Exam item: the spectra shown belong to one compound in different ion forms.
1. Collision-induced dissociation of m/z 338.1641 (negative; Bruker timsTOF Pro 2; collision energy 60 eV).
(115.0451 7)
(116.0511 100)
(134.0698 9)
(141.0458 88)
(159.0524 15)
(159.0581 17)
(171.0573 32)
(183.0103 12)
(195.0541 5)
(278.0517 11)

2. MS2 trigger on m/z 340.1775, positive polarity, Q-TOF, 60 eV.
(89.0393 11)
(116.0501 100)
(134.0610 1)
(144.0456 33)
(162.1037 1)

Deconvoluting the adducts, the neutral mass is 339.1714 from 338.1641 as [M-H]-; 339.1702 from 340.1775 as [M+H]+.
formula	C18H21N5O2
fragments	from the [M-H]- precursor, 171.0573 C10H7N2O-; 159.0581 C9H7N2O-; 116.0511 C8H6N-; 115.0451 C8H5N-
smiles	Cn1cnnc1C1CC(O)C(CNC(=O)c2cccc3[nH]ccc23)C1
